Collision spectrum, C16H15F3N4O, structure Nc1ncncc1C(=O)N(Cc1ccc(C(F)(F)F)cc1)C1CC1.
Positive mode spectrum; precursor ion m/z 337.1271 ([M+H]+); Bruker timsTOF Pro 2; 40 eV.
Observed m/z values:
(94.041,27)  (95.025,188)  (95.049,113)  (109.046,36)  (122.036,528)[C5H4N3O+]  (123.080,36)  (124.051,50)[C5H6N3O+]  (149.046,40)[C6H5N4O+]  (150.067,61)  (159.043,999)[C8H6F3+]  (163.062,170)[C7H7N4O+]  (177.078,34)[C8H9N4O+]  (183.080,56)  (195.086,31)  (196.093,25)[C11H12F2N+]  (216.101,154)[C11H13F3N+]  (251.067,29)  (252.076,21)[C12H9F3N3+]  (280.070,128)[C13H9F3N3O+]  (337.128,35)[C16H16F3N4O+]
